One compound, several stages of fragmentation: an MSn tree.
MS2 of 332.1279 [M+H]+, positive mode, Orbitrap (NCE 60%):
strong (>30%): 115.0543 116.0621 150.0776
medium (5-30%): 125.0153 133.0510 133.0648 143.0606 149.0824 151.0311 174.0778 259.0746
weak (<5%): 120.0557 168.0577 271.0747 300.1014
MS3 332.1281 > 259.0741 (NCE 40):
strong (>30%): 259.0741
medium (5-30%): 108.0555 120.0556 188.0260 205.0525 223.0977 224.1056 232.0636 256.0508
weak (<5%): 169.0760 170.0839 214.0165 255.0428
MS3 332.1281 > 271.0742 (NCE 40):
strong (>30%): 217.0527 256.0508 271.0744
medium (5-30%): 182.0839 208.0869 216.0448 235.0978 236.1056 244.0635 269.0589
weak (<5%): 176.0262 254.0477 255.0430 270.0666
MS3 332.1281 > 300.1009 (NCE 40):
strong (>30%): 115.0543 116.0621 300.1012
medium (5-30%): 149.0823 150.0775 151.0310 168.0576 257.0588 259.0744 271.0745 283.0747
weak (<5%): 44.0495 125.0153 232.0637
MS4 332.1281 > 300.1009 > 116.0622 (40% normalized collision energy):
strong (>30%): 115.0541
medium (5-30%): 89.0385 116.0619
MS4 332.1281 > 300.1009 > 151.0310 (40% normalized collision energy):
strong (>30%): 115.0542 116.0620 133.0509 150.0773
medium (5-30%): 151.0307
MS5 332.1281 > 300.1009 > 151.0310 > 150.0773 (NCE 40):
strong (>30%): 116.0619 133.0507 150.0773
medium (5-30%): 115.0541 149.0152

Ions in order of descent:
C16H19ClN5O+ -(C2H7NO)-> C14H12ClN4+
C16H19ClN5O+ -(CH4O)-> C15H15ClN5+ -(C6H7ClN5)-> C9H8+
C16H19ClN5O+ -(CH4O)-> C15H15ClN5+ -(C6H7N5)-> C9H8Cl+
FORMULA	C16H18ClN5O
SMILES	c1(C(C)(CNc2ncnc3c2cnn3C)OC)cccc(Cl)c1
